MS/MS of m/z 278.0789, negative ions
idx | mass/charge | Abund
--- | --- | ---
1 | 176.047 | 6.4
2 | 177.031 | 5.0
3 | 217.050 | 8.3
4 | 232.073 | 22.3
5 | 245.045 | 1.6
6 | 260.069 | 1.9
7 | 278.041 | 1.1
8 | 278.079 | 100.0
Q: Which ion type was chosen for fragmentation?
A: [M-H]-
Q: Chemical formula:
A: C12H13N3O5
Q: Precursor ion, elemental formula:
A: C12H12N3O5-
Q: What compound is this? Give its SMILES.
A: Cc1noc2ncc(C(=O)NCC(C)(O)C(=O)O)cc12
Q: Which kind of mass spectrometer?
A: Orbitrap ID-X
Q: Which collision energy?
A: NCE 20%
